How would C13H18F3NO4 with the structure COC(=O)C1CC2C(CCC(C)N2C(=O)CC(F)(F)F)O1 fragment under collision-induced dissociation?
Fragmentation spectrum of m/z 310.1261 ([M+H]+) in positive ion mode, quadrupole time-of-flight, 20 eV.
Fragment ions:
[81.0343,5], [105.0711,5], [123.0815,22], [133.0655,8], [140.1075,8] "C8H14NO+", [150.0919,16], [165.0914,14] "C10H13O2+", [182.1183,23], [183.1021,16] "C10H15O3+", [200.1291,17] "C10H18NO3+", [224.0536,5] "C8H9F3NO3+", [232.0953,11] "C11H13F3NO+", [250.1061,54] "C11H15F3NO2+", [260.0902,5] "C12H13F3NO2+", [292.1150,10] "C13H17F3NO3+", [310.1270,100] "C13H19F3NO4+"
CCS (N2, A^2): 156.9
